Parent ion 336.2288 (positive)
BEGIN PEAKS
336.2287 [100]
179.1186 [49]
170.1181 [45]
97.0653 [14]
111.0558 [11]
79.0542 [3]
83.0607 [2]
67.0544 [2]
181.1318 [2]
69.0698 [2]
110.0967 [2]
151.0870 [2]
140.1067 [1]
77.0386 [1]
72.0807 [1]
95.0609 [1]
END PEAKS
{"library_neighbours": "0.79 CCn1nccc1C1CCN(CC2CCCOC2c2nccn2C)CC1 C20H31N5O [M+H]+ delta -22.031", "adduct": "[M+H]+", "candidate_formulas": "C11H29N9OS (-0.2 ppm), C18H29N3O3 (+1.9 ppm), C17H34ClNO3 (-3.6 ppm), C18H29F4N (-6.2 ppm), C16H28F3N3O (+9.2 ppm); 16 CHNOPSFCl formulas within 10 ppm", "formula": "C18H29N3O3", "fragments": "179.1186 C10H15N2O+; 170.1181 C9H16NO2+; 111.0558 C5H7N2O+; 97.0653 C6H9O+", "name": "4-{[(2R,3S)-2-(1-methyl-1H-imidazol-2-yl)oxan-3-yl]methyl}-1,9-dioxa-4-azaspiro[5.5]undecane", "smiles": "Cn1ccnc1C1OCCCC1CN1CCOC2(CCOCC2)C1", "instrument": "Bruker timsTOF Pro 2", "collision_energy": "20/40/60 eV combined", "ccs": "177.7"}
